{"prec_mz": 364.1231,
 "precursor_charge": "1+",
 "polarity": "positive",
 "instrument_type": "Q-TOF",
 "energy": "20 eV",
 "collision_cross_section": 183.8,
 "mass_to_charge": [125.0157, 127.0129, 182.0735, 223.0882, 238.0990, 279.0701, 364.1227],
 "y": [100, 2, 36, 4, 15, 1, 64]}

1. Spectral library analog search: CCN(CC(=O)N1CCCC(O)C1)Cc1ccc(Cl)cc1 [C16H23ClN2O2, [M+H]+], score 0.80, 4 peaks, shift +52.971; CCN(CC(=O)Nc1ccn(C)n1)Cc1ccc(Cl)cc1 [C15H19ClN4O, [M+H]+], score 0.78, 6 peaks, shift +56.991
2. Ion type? [M+H]+
3. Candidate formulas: C18H19ClFN3O2 (+2.3 ppm), C24H14FN3 (-3.7 ppm), C15H25NO5S2 (-4.4 ppm); 94 CHNOPSFCl formulas within 10 ppm
4. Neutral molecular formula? C18H19ClFN3O2
5. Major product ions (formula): 182.0735 C10H13ClN+, 125.0157 C7H6Cl+
6. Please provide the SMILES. CCN(CC(=O)Nc1ccc(F)c(C(N)=O)c1)Cc1ccc(Cl)cc1
